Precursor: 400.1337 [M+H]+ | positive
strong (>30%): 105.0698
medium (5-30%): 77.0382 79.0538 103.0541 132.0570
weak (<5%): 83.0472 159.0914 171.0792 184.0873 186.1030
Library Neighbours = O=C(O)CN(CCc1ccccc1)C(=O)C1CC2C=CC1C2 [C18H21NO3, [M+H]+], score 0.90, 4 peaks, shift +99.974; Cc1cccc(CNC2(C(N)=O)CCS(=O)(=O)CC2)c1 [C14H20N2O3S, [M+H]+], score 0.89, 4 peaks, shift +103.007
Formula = C20H21N3O4S
Fragments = 105.0698 C8H9+, 103.0541 C8H7+, 79.0538 C6H7+
Diagnostic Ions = 77.0382 = phenyl
Smiles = Cc1cc(S(=O)(=O)Nc2ccn(C(C)c3ccccc3)n2)cc(C(=O)O)c1C
Instrument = Bruker timsTOF Pro 2
Collision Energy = 60 eV
Ccs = 191.0
